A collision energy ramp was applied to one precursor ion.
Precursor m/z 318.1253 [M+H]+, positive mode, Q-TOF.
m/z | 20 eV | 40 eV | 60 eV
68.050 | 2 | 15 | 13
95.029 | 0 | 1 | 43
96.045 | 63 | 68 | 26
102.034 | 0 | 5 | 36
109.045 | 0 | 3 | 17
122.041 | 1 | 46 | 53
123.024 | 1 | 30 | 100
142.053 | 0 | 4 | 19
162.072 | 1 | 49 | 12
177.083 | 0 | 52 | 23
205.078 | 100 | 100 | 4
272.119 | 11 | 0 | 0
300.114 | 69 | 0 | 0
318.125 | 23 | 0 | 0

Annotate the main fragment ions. 300.114 C16H15FN3O2+; 272.119 C15H15FN3O+; 205.078 C11H10FN2O+; 177.083 C10H10FN2+; 109.045 C7H6F+; 96.045 C5H6NO+; 95.029 C6H4F+; 68.050 C4H6N+. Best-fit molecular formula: C16H16FN3O3. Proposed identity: 1-{3-[5-(2-fluorophenyl)-1,3,4-oxadiazol-2-yl]-3-methylazetidin-1-yl}-2-hydroxybut-3-en-1-one. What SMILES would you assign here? C(=C)C(O)C(=O)N1CC(C)(c2nnc(-c3ccccc3F)o2)C1.
